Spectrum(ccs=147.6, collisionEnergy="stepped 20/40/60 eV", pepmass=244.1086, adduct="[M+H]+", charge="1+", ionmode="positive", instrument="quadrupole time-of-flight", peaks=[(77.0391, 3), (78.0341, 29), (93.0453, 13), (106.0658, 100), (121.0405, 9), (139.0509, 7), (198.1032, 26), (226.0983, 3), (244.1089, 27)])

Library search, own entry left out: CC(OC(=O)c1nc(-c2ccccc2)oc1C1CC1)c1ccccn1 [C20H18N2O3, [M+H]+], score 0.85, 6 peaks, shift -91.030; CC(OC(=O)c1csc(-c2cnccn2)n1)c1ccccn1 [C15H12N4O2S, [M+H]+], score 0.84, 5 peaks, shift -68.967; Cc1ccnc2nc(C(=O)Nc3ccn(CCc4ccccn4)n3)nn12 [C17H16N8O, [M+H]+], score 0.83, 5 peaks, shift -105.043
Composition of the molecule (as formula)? C13H13N3O2
functional_groups: carboxylic acid; pyridine
Connectivity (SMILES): CC(Nc1cccc(C(=O)O)n1)c1ccccn1
